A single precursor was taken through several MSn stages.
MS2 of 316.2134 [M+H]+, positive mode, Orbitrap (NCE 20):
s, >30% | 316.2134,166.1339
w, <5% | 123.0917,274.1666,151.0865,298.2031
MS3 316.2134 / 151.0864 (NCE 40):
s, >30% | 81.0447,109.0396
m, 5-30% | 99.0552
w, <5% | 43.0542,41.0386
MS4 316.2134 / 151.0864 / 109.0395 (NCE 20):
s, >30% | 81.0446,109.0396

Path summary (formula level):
C17H26N5O+, minus C9H15N3 gives C8H11N2O+, minus C3H6 gives C5H5N2O+
Q: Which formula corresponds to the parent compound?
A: C17H25N5O
Q: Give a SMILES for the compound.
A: CC(C)n1ccc(CC(=O)N2CCCC(c3ccnn3C)C2)n1
